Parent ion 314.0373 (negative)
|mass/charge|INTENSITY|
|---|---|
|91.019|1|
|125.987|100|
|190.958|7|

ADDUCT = [M-H]-
CANDIDATE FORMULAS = C9H17NO7S2 (-0.2 ppm), C12H14ClN3O3S (+0.4 ppm), C6H14F4N3O3PS (+5.1 ppm), C9H14FNO8S (+6.9 ppm); 67 CHNOPSFCl formulas within 10 ppm
FORMULA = C12H14ClN3O3S
PRECURSOR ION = C12H13ClN3O3S-
FRAGMENTS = 190.958 C6H4ClO3S-
GROUPS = phenol, sulfonamide, benzene ring, pyrazole, aryl chloride
SMILES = c1(Cl)ccc(S(=O)(=O)Nc2ccn(C(C)C)n2)cc1O
INSTRUMENT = Bruker timsTOF Pro 2
COLLISION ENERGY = 40 eV
CCS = 164.9
